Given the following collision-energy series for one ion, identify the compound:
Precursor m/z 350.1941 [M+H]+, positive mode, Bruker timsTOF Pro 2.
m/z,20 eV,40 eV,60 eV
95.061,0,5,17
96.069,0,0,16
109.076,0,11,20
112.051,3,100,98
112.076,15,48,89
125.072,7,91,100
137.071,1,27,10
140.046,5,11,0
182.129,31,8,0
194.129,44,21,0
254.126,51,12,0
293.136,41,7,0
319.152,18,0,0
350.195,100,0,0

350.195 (C15H24N7O3+) rules the low-energy spectrum, and 125.072 (C6H9N2O+) rules the high-energy one.
FRAGMENTS	319.152 C14H19N6O3+; 293.136 C12H17N6O3+; 254.126 C10H16N5O3+; 194.129 C10H16N3O+; 182.129 C9H16N3O+; 140.046 C5H6N3O2+; 137.071 C7H9N2O+; 125.072 C6H9N2O+
FORMULA	C15H23N7O3
SMILES	CN1CCOC(CNC(=O)Cn2ncn(C)c2=O)C1c1ccnn1C
